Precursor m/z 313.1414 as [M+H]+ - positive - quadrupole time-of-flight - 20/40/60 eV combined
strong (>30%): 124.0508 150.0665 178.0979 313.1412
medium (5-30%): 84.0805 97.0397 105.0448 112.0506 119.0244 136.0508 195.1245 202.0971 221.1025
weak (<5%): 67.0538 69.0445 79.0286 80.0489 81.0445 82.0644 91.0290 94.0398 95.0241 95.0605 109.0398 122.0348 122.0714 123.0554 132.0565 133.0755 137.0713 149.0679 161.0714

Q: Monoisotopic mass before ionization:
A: 312.1335
Q: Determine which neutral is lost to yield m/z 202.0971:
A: C4H5N3O
Q: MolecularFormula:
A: C15H16N6O2
Q: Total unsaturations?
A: 11
Q: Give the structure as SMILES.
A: N#Cc1c[nH]c(C(=O)NC2CCCN(c3ncc[nH]c3=O)C2)c1
